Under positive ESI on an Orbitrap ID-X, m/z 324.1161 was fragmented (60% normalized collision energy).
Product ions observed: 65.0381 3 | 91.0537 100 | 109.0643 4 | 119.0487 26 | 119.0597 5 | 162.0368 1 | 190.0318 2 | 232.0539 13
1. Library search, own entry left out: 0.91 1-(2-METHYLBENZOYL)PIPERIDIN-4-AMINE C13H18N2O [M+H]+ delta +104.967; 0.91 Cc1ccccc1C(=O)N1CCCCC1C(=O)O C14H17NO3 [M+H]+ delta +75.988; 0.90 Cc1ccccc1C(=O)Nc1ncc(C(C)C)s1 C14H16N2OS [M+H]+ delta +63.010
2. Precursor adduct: [M+H]+
3. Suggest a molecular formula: C18H17N3OS
4. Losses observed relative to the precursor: C7H8 (toluene) to 232.0539
5. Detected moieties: ketone; benzene ring; thiazole
6. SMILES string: Cc1ccc(C(=O)c2sc(NCc3ccccc3)nc2N)cc1
